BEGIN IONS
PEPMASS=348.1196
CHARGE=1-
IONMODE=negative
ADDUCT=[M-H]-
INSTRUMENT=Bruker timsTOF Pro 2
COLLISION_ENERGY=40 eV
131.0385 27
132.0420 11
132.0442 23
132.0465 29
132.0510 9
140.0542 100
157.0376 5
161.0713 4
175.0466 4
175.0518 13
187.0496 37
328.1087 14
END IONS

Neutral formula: C17H20FN3O2S. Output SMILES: CC(=O)Nc1cc(C(=O)NCCc2csc(C(C)C)n2)ccc1F.
